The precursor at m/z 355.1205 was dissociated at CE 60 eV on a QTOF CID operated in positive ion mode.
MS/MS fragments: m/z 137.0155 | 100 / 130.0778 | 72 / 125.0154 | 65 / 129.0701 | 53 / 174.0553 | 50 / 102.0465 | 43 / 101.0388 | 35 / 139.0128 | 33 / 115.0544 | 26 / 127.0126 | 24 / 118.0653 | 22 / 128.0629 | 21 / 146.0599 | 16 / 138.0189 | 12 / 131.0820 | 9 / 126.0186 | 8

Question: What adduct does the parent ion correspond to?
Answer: [M+H]+
Question: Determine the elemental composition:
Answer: C20H19ClN2O2
Question: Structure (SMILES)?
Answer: O=C1CCc2cc(C(=O)NC3(c4ccc(Cl)cc4)CCC3)ccc2N1
